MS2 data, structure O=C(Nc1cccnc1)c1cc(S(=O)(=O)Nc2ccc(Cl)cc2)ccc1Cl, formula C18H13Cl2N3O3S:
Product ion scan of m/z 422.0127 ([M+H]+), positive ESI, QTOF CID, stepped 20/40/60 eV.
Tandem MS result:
MINOR: 121.040
INTERMEDIATE: 95.061, 96.045, 137.987, 169.076, 197.072, 231.033
DOMINANT: 127.019, 232.041, 422.014
Ion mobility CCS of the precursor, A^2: 195.5
